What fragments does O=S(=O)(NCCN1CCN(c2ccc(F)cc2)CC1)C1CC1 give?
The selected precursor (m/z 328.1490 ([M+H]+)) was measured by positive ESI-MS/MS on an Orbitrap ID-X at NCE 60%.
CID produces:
      Mass  INTENSITY        Ion
   56.0494         25     C3H6N+
   70.0650         23     C4H8N+
   84.0807        100    C5H10N+
  122.0400         63    C7H5FN+
  138.0713         35    C8H9FN+
  148.0426         24 C5H10NO2S+
  150.0713         55    C9H9FN+
  178.0902         35
